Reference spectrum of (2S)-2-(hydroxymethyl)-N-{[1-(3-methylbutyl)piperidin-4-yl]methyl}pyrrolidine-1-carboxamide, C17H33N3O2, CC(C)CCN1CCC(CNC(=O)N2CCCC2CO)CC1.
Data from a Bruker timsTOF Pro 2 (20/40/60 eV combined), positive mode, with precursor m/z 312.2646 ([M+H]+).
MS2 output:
312.2656: 25 (C17H34N3O2+)
211.1812: 100 (C12H23N2O+)
168.1753: 8 (C11H22N+)
141.1029: 5 (C7H13N2O+)
128.0709: 2 (C6H10NO2+)
102.0917: 5 (C5H12NO+)
98.0968: 6 (C6H12N+)
85.0649: 3 (C5H9O+)
Collision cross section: 179.0
